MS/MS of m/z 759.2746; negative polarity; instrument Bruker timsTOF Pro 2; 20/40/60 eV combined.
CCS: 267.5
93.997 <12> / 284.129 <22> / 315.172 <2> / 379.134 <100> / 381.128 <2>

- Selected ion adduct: [2M-H]-
- neutral_monoisotopic_mass: 380.1406
- Top-ranked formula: C18H24N2O5S
- State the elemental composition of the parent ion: C36H47N4O10S2-
- Annotated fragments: 379.134 C18H23N2O5S-, 284.129 C17H18NO3-, 93.997 CH4NO2S-
- Structural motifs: amide; sulfonamide; benzene ring; furan
- Report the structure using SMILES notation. CCCOc1ccc(CNC(=O)c2cc(S(=O)(=O)NC)oc2C)c(C)c1
- Name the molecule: 2-methyl-N-[(2-methyl-4-propoxyphenyl)methyl]-5-(methylsulfamoyl)furan-3-carboxamide
